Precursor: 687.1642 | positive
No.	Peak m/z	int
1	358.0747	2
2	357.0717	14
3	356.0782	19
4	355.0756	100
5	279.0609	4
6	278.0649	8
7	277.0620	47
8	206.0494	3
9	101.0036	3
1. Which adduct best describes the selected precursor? [2M+Na]+
2. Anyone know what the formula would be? C13H20N2O4S2
3. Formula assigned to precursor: C26H40N4NaO8S4+
4. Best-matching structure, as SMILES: CS(C)(=O)=Nc1ccccc1NS(=O)(=O)CC1CCCO1
5. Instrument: Bruker timsTOF Pro 2
6. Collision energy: stepped 20/40/60 eV
7. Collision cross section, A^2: 246.8
